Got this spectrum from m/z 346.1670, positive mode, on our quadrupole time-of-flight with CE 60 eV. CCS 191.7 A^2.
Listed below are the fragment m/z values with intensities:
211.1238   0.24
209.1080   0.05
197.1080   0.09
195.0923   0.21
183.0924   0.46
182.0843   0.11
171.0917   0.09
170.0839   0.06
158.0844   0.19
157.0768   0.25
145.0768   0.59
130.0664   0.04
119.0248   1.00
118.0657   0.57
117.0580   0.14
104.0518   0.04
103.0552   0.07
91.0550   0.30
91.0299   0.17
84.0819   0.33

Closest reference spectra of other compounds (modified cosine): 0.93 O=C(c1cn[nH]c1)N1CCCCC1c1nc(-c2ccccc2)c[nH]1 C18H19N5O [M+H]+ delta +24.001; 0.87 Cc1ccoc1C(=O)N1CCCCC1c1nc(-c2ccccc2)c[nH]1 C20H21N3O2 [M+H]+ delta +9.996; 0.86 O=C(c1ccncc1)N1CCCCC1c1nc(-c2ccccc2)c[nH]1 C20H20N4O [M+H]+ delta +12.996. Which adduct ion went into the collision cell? [M+H]+. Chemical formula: C20H19N5O. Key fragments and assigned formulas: 183.0924 C12H11N2+, 145.0768 C9H9N2+, 119.0248 C6H3N2O+, 118.0657 C8H8N+, 84.0819 C5H10N+. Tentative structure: N#Cc1cc(C(=O)N2CCCCC2c2nc(-c3ccccc3)c[nH]2)c[nH]1. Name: 4-[2-(4-phenyl-1H-imidazol-2-yl)piperidine-1-carbonyl]-1H-pyrrole-2-carbonitrile.
